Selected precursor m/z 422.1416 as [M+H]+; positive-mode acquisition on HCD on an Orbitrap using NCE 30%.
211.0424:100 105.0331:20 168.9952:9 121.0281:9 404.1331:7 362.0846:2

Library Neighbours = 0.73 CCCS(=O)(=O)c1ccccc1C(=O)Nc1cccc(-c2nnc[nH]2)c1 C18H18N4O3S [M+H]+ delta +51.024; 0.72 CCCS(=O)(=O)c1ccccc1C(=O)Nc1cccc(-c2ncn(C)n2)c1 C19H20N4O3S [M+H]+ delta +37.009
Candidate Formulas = C24H23NO4S (-1.1 ppm), C11H28ClN7O4S2 (+2.5 ppm), C16H22ClF6N3O (-2.9 ppm), C15H22F2N5O5P (+3.9 ppm); 90 CHNOPSFCl formulas within 5 ppm
Formula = C24H23NO4S
Fragments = 404.1331 C24H22NO3S+; 211.0424 C10H11O3S+; 168.9952 C7H5O3S+; 105.0331 C7H5O+
Smiles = Cc1ccc(NC(=O)c2ccc(S(=O)(=O)C(C)C)cc2)c(C(=O)c2ccccc2)c1
